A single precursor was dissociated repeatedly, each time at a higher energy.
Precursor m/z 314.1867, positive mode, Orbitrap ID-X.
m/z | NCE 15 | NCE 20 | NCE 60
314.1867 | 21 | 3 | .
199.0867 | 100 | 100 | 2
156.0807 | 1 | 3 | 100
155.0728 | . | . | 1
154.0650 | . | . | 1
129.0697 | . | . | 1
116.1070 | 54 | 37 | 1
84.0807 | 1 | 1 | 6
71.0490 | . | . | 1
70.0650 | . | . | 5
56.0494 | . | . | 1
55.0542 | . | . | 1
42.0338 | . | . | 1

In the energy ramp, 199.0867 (C12H11N2O+) starts as the base peak and 156.0807 (C11H10N+) ends as it.
Question: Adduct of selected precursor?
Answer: [M+H]+
Question: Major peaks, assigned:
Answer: 199.0867 C12H11N2O+; 156.0807 C11H10N+; 116.1070 C6H14NO+
Question: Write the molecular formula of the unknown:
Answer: C18H23N3O2
Question: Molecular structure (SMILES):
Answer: COC1CCN(C(=O)NCCc2cccc3cccnc23)CC1
